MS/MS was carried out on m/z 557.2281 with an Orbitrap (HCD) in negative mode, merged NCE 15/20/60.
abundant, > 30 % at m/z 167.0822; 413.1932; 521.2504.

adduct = [M+Cl]-
formula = C27H34N6O5
fragments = 521.2504 C27H33N6O5-; 413.1932 C20H25N6O4-
smiles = C1C(C(=O)NC(C)(C)C)N(C(=O)OCc2ccccc2)CCN1c1nc(N)c2cc(OC)c(OC)cc2n1
